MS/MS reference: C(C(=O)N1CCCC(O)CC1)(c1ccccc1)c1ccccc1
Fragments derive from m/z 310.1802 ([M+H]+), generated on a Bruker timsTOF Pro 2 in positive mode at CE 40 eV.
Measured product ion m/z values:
91.055 3
98.097 12
116.108 7
152.063 9
165.071 10
166.077 6
167.086 100
